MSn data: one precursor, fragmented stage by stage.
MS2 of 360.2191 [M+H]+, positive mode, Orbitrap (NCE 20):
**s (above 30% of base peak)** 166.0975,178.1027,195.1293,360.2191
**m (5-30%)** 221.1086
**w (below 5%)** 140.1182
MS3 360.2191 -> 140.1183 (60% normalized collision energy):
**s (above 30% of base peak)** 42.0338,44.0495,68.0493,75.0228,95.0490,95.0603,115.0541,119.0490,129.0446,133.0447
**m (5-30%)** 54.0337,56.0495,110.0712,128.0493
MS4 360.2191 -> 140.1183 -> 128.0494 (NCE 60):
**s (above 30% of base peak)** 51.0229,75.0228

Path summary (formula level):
C19H27FN5O+ -(C12H13FN2O)-> C7H14N3+
1. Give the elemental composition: C19H26FN5O
2. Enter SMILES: CCn1nc(C)c(NC(=O)NC2CCCN(c3ccccc3F)C2)c1C
